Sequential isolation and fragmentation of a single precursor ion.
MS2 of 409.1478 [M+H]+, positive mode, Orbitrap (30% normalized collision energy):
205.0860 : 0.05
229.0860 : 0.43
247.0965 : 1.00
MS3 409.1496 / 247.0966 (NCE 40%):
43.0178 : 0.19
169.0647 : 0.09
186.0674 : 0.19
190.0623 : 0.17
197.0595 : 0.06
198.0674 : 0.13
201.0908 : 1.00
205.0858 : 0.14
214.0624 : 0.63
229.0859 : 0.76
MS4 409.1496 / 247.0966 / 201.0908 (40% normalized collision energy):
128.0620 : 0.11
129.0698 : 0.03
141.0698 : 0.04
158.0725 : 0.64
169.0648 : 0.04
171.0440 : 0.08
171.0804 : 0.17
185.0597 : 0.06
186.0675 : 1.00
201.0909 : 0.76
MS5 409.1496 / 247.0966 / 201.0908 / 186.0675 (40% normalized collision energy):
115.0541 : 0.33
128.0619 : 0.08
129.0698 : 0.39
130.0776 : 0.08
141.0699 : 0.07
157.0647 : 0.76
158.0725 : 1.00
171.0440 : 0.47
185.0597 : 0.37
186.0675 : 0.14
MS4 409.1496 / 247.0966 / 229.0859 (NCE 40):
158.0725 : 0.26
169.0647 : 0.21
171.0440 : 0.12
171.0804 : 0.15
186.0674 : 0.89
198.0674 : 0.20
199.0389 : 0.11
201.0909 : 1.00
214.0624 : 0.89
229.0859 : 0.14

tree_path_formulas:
C20H25O9+, minus C6H10O5 gives C14H15O4+, minus CH2O2 gives C13H13O2+, minus CH3 gives C12H10O2+
C20H25O9+, minus C6H10O5 gives C14H15O4+, minus H2O gives C14H13O3+
Formula	C20H24O9
Smiles	Oc1c(C(C)=O)c(C)cc2cc(OC3OC(CO)C(O)C(O)C3O)cc(OC)c12
Name	Tinnevellin glucoside
